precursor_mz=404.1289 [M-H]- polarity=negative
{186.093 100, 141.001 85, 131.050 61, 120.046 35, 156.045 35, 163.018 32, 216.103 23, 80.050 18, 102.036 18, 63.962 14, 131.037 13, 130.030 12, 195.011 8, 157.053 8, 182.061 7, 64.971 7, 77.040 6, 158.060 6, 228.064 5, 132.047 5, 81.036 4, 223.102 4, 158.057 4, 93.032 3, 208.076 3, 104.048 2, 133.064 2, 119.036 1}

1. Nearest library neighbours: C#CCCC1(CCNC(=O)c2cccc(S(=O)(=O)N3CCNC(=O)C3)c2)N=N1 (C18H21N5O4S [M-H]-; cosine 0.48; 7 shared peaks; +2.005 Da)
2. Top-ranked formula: C19H23N3O5S
3. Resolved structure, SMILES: C#CC(NC(=O)c1cccc(S(=O)(=O)N2CCNC(=O)C2)c1)C1CCOCC1
4. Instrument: Bruker timsTOF Pro 2
5. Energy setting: 60 eV
6. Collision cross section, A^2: 191.5
